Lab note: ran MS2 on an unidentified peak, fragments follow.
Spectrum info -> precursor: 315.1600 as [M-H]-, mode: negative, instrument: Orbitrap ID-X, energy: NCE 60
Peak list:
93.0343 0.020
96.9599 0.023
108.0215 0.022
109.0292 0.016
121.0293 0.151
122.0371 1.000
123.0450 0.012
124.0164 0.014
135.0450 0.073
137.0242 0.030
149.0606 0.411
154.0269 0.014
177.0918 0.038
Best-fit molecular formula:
C19H24O4
Structural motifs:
phenol, methoxy, benzene ring
Any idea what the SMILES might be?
CC(Cc1ccc(O)c(OC)c1)C(C)Cc1ccc(O)c(O)c1
Structure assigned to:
Heminordihydroguaiaretic acid
